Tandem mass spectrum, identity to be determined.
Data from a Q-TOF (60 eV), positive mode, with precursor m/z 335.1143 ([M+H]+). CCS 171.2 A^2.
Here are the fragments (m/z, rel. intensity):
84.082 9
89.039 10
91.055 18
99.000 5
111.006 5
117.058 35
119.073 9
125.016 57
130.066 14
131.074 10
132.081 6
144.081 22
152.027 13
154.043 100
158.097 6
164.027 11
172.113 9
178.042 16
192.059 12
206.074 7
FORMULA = C15H18ClF3N2O
SMILES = Cc1ccc(Cl)cc1N1CCC(CNC(=O)CC(F)(F)F)C1
